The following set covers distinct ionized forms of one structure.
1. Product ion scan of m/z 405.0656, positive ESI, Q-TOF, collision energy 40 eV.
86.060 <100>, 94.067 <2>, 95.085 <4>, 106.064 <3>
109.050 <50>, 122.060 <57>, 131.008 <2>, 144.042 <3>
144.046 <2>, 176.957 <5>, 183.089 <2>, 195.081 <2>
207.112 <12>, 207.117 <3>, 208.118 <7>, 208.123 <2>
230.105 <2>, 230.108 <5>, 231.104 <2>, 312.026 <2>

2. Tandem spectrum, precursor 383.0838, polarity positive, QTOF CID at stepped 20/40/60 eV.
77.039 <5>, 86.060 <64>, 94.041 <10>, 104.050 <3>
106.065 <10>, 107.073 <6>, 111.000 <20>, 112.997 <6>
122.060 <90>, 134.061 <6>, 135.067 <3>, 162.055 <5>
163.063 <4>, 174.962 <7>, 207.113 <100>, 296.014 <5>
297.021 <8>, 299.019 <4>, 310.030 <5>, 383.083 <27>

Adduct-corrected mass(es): 382.0764 from 405.0656 as [M+Na]+; 382.0765 from 383.0838 as [M+H]+.
{"formula": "C17H19ClN2O4S", "fragments": "from the [M+H]+ precursor, 207.113 C11H15N2O2+, 122.060 C7H8NO+, 111.000 C6H4Cl+, 106.065 C7H8N+, 86.060 C4H8NO+", "smiles": "CCNC(=O)COc1ccc(N(C)S(=O)(=O)c2ccc(Cl)cc2)cc1"}
